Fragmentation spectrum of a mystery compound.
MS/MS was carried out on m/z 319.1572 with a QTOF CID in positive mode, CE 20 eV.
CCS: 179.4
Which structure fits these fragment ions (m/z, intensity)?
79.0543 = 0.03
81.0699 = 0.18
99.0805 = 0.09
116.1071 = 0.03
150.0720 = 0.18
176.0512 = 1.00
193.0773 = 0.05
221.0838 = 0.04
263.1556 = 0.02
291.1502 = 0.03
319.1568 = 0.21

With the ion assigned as [M+H]+, the free molecule has mass 319.1572 - 1.0073 = 318.1499.
Filtering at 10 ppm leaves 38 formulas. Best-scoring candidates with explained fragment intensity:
C16H19FN4O2 +2.3 ppm, 100%
C11H20ClFN8 +5.0 ppm, 91%
C9H16F2N10O +7.1 ppm, 100%
C11H22N6O3S +7.9 ppm, 88%
Tie-break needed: C16H19FN4O2 = C9H16F2N10O on fragment coverage. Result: C16H19FN4O2 (+2.3 ppm, RDBE 9).
Key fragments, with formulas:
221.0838 C10H10FN4O+, loss of C6H10O
116.1071 C6H14NO+, loss of C10H6FN3O
99.0805 C6H11O+, loss of C10H9FN4O
81.0699 C6H9+, loss of C10H11FN4O2
Parts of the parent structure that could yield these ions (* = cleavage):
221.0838 *NC(=O)c1cn(-c2cc(C)cc(F)c2)nn1
116.1071 *NC1CCCOCC1
99.0805 *C1CCCOCC1
Everything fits Cc1cc(F)cc(-n2cc(C(=O)NC3CCCOCC3)nn2)c1, a C16H19FN4O2 molecule.
